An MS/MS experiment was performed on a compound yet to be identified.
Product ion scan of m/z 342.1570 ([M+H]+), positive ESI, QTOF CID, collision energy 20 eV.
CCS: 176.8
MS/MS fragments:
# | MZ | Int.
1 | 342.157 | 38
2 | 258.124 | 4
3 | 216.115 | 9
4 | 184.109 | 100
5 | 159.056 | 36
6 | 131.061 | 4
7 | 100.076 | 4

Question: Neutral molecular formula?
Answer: C17H19N5O3
Question: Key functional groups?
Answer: amide; benzene ring; morpholine; pyrazole
Question: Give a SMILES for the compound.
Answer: C(=O)(Cc1n[nH]c2ccccc12)N1CC(C)OC(c2nnc(C)o2)C1
